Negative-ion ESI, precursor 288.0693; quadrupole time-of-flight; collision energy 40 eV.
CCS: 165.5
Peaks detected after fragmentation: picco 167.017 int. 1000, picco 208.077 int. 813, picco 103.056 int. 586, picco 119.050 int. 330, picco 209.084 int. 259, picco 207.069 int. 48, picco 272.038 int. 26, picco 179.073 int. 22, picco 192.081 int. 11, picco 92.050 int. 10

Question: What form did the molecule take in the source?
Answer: [M-H]-
Question: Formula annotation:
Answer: C15H15NO3S
Question: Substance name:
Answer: 4-ethenyl-N-(2-methoxyphenyl)benzene-1-sulfonamide
Question: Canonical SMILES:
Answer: C(=C)c1ccc(S(=O)(=O)Nc2ccccc2OC)cc1
